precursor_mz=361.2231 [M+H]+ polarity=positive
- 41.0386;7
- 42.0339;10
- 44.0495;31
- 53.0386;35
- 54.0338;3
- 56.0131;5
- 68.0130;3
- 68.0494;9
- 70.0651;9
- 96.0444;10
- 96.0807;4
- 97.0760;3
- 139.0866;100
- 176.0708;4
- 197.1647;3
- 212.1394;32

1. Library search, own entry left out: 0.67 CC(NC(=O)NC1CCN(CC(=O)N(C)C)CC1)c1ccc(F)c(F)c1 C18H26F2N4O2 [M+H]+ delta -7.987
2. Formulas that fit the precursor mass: C16H32ClF3N2O (+0.8 ppm), C19H28N4O3 (-0.9 ppm), C13H29N8O2P (+2.0 ppm), C19H31ClF2N2 (+4.0 ppm), C16H29FN4O4 (-4.1 ppm); 16 CHNOPSFCl formulas within 5 ppm
3. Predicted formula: C19H28N4O3
4. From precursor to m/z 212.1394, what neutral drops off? C9H11NO
5. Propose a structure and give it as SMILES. N1(CC(=O)N(C)C)CCC(NC(=O)N2Cc3cccc(OC)c3C2)CC1
6. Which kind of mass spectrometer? Orbitrap ID-X, MSn scans merged into one pseudo-MS2
7. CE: NCE 15/20/40/60 merged
